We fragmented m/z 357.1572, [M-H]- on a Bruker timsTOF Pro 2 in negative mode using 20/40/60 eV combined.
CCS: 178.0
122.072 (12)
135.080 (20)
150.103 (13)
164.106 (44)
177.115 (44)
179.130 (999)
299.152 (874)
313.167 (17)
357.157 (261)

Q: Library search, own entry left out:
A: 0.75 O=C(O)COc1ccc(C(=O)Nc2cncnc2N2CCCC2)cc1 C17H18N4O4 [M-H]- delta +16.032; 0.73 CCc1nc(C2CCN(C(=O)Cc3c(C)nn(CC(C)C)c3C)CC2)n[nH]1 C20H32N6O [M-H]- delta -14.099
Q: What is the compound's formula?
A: C18H22N4O4
Q: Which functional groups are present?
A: carboxylic acid, amide, benzene ring, piperidine
Q: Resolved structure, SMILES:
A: CCc1nc(C2CCN(C(=O)c3ccc(OCC(=O)O)cc3)CC2)n[nH]1
